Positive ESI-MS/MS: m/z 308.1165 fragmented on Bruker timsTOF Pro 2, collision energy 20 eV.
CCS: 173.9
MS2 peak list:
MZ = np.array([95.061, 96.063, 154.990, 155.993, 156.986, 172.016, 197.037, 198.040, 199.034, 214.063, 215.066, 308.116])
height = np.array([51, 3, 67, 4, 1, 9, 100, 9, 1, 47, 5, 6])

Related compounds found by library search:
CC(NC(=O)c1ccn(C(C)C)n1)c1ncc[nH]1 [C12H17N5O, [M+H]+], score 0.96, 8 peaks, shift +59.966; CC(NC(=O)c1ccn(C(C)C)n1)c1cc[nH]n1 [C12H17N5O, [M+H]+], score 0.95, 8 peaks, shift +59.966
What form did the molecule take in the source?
[M+H]+
Provide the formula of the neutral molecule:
C15H18ClN3O2
Precursor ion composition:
C15H19ClN3O2+
Anyone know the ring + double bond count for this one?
8
Give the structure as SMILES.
CC(C)Oc1ccc(C(=O)NC(C)c2cc[nH]n2)c(Cl)c1
Q: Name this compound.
2-chloro-4-(propan-2-yloxy)-N-[1-(1H-pyrazol-3-yl)ethyl]benzamide
